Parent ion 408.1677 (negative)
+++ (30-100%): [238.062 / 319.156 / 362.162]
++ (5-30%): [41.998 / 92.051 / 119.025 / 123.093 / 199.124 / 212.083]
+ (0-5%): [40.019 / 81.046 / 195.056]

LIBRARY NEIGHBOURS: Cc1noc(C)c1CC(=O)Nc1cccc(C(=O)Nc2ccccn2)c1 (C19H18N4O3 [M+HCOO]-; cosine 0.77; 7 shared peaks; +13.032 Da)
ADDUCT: [M+HCOO]-
FORMULA: C20H21N5O2
PRECURSOR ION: C21H22N5O4-
GROUPS: amide; benzene ring; pyridine; pyrazole
SMILES: CC(C)(C)c1cc(C(=O)Nc2cccc(C(=O)Nc3ccncc3)c2)n[nH]1
INSTRUMENT: Orbitrap ID-X, MSn scans merged into one pseudo-MS2
COLLISION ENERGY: NCE 15/20/40/60 merged
